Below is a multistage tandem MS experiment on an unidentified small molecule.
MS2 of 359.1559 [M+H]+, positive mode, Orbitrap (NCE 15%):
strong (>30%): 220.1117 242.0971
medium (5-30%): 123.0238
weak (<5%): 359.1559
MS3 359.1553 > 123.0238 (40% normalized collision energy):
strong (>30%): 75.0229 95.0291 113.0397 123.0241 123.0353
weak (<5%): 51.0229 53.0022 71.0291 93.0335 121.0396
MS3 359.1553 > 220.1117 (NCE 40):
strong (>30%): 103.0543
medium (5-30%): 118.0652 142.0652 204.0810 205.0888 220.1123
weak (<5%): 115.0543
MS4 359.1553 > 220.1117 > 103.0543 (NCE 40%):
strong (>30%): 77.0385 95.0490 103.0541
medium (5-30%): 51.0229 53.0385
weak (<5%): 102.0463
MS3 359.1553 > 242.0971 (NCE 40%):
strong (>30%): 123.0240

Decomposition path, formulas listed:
C23H20FN2O+ -(C16H16N2)-> C7H4FO+
C23H20FN2O+ -(C7H6FNO)-> C16H14N+ -(C8H7N)-> C8H7+
C23H20FN2O+ -(C8H7N)-> C15H13FNO+
Composition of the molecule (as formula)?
C23H19FN2O
What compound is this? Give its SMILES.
O=C(NCC(c1ccccc1)c1c[nH]c2ccccc12)c1ccccc1F
What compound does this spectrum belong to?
2-fluoro-N-[2-(1H-indol-3-yl)-2-phenylethyl]benzamide
